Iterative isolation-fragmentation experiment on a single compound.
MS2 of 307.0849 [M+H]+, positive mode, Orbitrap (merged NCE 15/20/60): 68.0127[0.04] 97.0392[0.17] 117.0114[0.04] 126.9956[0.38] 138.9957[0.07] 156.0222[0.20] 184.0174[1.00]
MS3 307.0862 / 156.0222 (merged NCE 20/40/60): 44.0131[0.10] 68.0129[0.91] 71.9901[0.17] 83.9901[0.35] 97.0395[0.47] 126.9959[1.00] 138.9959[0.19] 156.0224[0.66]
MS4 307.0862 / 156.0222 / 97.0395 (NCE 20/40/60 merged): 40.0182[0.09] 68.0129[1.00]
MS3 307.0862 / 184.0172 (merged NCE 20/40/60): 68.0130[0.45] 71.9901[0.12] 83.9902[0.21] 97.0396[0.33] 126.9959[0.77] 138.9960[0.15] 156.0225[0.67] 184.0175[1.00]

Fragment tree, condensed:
C13H15N4O3S+, minus C8H9NO2 gives C5H6N3OS+, minus CHNS gives C4H5N2O+
C13H15N4O3S+, minus C7H9NO gives C6H6N3O2S+
FORMULA	C13H14N4O3S
SMILES	COc1cccc(NC(=O)CSc2nc(=O)cc(N)[nH]2)c1
